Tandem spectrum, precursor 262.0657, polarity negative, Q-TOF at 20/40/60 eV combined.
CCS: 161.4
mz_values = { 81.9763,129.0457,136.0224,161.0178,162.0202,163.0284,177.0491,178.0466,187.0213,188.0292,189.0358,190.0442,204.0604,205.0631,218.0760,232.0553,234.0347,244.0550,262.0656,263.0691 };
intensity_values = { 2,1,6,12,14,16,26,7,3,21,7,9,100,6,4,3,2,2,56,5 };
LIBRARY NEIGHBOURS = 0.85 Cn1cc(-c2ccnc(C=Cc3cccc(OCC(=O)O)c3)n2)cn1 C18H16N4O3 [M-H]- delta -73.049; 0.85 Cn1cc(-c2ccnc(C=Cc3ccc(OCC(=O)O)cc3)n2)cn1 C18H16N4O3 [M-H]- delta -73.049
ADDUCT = [M-H]-
NEUTRAL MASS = 263.0728
FORMULA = C12H13N3O2S
FRAGMENTS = 204.0604 C10H10N3S-; 190.0442 C9H8N3S-; 188.0292 C9H6N3S-; 177.0491 C9H9N2S-; 161.0178 C8H5N2S-
SMILES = CCc1cc2c(NC3CCOC3=O)ncnc2s1
